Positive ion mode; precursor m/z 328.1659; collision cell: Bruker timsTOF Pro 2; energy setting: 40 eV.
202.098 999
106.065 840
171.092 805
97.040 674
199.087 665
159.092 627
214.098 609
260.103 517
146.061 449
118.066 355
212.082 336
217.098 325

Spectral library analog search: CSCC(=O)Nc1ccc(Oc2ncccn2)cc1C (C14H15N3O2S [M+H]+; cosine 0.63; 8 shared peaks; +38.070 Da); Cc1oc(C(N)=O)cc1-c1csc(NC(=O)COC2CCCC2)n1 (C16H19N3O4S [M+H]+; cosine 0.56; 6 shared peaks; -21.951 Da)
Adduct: [M+H]+
Formulas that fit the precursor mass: C18H21N3O3 (+1.0 ppm), C12H22N7O2P (+4.2 ppm), C12H23F2N3O5 (-6.0 ppm), C16H18FN7 (-6.6 ppm), C11H26FN5OS2 (+7.2 ppm); 37 CHNOPSFCl formulas within 10 ppm
Proposed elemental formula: C18H21N3O3
What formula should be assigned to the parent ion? C18H22N3O3+
Fragment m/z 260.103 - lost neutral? C5H8
Structural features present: amide, benzene ring, pyrimidine
SMILES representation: Cc1cc(Oc2ncccn2)ccc1NC(=O)COC1CCCC1
